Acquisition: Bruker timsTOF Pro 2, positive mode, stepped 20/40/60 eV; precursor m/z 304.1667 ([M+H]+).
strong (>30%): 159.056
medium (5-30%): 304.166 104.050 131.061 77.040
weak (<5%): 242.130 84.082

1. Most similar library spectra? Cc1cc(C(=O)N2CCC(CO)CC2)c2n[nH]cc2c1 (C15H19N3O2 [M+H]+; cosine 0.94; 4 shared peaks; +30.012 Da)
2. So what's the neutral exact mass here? 303.1583
3. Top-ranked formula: C16H21N3O3
4. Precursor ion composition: C16H22N3O3+
5. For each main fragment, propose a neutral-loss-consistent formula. 242.130 C14H16N3O+, 159.056 C9H7N2O+, 131.061 C8H7N2+, 84.082 C5H10N+, 77.040 C6H5+
6. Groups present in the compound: amide, alcohol, benzene ring, piperidine, pyrazole
7. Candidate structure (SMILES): Cc1cc(C(=O)N2CCCC(OCCO)C2)c2n[nH]cc2c1
